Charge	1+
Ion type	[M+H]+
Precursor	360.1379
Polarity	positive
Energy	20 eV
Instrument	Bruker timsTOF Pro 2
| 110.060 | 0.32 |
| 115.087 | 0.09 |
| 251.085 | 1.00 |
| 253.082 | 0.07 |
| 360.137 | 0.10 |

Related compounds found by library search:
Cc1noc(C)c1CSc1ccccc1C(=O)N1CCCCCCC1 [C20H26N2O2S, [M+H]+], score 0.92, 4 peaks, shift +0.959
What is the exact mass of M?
359.1304
Elemental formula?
C18H21N3O3S
Precursor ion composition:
C18H22N3O3S+
What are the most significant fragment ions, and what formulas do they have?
253.082 C15H13N2S+, 251.085 C12H15N2O2S+, 115.087 C5H11N2O+, 110.060 C6H8NO+
Compound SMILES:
Cc1noc(C)c1CSc1ccccc1C(=O)N1CCC(C(N)=O)C1
